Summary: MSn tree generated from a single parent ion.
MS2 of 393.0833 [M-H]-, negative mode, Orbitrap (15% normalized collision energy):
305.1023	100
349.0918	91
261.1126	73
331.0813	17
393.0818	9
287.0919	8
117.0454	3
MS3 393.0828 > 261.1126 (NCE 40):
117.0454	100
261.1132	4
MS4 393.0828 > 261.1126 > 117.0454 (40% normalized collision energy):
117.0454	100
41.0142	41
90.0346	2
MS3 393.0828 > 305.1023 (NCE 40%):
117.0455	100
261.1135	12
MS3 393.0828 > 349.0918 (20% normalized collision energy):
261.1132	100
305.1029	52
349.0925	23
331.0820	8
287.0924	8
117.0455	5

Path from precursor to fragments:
C19H13N4O6- -(C3O6)-> C16H13N4-
C19H13N4O6- -(C2O4)-> C17H13N4O2-
C19H13N4O6- -(CO2)-> C18H13N4O4-
Which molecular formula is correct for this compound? C19H14N4O6. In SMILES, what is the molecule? O=C(O)c1ccccc1Nc1nc(Nc2ccccc2C(=O)O)cc(C(=O)O)n1.
